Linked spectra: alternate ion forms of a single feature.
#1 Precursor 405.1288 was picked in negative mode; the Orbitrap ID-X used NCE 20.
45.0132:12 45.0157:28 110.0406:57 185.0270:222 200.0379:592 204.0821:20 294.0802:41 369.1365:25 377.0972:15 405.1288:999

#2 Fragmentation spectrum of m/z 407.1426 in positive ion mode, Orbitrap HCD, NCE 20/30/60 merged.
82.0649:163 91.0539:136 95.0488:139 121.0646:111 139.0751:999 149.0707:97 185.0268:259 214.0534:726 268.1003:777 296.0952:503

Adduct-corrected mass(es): 406.1361 from 405.1288 as [M-H]-; 406.1353 from 407.1426 as [M+H]+.
Q: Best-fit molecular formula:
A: C20H23FN2O4S
Q: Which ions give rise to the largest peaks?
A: from the [M-H]- precursor, 294.0802 C14H16NO4S-; 200.0379 C8H10NO3S-; 185.0270 C8H9O3S-; 110.0406 C6H5FN-
Q: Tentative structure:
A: c1cc(NC(=O)C2CCN(S(=O)(=O)c3cccc(OCC)c3)CC2)ccc1F
